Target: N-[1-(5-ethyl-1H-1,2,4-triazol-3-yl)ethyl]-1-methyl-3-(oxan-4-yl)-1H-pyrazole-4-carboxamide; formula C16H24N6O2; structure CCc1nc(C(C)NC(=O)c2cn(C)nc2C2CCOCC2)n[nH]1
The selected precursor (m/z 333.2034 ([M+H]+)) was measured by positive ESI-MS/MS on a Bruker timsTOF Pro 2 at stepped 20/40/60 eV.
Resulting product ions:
>30% at m/z 147.092 [C9H11N2+] / 193.098 [C10H13N2O2+].
5-30% at m/z 106.065 [C7H8N+] / 123.056 [C6H7N2O+] / 137.108 [C8H13N2+] / 149.071 [C8H9N2O+] / 165.103 [C9H13N2O+] / 333.204 [C16H25N6O2+].
Ion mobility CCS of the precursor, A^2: 184.0
